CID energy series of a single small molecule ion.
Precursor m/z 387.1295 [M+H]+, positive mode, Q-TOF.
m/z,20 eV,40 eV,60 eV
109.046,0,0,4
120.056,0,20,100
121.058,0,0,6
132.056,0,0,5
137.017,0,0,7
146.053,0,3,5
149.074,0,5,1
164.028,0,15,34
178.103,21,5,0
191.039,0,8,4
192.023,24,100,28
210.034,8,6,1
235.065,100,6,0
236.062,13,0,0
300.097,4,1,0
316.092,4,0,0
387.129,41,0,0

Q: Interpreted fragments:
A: 235.065 C10H11N4OS+; 192.023 C8H6N3OS+; 178.103 C11H13FN+; 164.028 C7H6N3S+
Q: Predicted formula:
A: C19H19FN4O2S
Q: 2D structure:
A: Cc1cc(C2CN(C(=O)c3csc(-c4cnn(C)c4)n3)CCO2)ccc1F
